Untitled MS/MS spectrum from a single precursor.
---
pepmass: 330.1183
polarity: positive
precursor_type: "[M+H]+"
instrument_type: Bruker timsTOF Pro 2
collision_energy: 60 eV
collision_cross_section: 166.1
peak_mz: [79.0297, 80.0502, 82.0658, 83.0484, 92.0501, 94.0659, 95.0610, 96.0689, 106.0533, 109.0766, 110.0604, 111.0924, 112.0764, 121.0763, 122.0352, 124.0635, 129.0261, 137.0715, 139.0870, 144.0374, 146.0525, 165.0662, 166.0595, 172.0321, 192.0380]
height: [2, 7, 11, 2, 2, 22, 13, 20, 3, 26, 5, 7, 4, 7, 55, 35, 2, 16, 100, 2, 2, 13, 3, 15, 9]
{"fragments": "139.0870 C7H11N2O+, 122.0352 C5H4N3O+, 109.0766 C6H9N2+", "formula": "C13H14F3N5O2", "rdbe": "8", "smiles": "N(C(=O)Nc1c(C)ccn(C)c1=O)c1ccn(CC(F)(F)F)n1"}
